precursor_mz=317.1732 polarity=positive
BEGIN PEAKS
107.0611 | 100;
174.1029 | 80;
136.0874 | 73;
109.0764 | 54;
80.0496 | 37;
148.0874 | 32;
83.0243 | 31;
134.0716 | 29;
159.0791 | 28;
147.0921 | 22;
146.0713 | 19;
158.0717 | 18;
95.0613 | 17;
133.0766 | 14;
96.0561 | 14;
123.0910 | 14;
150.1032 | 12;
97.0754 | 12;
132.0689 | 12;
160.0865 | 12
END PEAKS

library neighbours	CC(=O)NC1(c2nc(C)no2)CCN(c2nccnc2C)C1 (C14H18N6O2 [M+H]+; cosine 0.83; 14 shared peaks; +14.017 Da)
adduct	[M+H]+
formula	C15H20N6O2
smiles	CC(=O)NC1(c2nc(C)no2)CCN(c2nc(C)cnc2C)C1
instrument	Bruker timsTOF Pro 2
collision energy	60 eV
